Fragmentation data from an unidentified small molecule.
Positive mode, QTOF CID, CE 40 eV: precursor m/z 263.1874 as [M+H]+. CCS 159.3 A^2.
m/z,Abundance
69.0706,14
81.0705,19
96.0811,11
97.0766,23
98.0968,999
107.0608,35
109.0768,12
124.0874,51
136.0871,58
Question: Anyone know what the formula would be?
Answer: C14H22N4O
Question: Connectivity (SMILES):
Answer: Cc1cnc(C)c(NCC2CCN(C(C)=O)CC2)n1
